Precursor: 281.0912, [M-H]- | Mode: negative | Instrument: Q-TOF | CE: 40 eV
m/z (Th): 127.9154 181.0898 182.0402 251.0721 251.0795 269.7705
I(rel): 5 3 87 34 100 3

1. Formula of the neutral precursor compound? C14H13F3N2O
2. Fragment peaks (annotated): 251.0795 C13H10F3N2-
3. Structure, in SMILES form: OCC(Nc1ccc(C(F)(F)F)cn1)c1ccccc1
